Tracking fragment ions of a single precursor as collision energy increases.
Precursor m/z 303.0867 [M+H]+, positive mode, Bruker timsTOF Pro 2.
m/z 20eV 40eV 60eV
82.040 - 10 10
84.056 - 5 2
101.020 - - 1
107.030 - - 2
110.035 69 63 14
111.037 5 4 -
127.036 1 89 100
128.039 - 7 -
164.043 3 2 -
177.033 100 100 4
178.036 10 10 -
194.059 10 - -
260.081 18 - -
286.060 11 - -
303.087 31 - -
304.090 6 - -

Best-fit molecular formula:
C12H10F4N4O
Can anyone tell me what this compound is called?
3-(1H-pyrazol-3-yl)-1-[(1S)-2,2,2-trifluoro-1-(4-fluorophenyl)ethyl]urea
Structure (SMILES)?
O=C(Nc1cc[nH]n1)NC(c1ccc(F)cc1)C(F)(F)F
